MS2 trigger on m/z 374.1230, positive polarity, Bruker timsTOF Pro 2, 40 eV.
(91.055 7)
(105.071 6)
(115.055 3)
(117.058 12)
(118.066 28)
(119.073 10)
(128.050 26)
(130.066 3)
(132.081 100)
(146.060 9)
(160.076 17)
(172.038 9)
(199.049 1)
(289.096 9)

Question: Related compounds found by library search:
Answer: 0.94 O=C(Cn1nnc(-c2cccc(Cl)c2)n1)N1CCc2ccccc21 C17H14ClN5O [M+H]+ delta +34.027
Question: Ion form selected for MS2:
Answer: [M+H]+
Question: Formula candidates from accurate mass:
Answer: C13H20FN7OS2 (+0.7 ppm), C18H14F3N5O (+1.8 ppm), C12H25ClN3O6P (-3.3 ppm), C13H23ClF2N3O3P (+6.3 ppm), C9H17F6N5O4 (-7.4 ppm); 107 CHNOPSFCl formulas within 10 ppm
Question: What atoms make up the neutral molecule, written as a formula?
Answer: C18H14F3N5O
Question: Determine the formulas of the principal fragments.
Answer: 160.076 C10H10NO+, 146.060 C9H8NO+, 132.081 C9H10N+
Question: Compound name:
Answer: 1-(2,3-dihydro-1H-indol-1-yl)-2-{5-[3-(trifluoromethyl)phenyl]-2H-1,2,3,4-tetrazol-2-yl}ethan-1-one
Question: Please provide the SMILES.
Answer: O=C(Cn1nnc(-c2cccc(C(F)(F)F)c2)n1)N1CCc2ccccc21
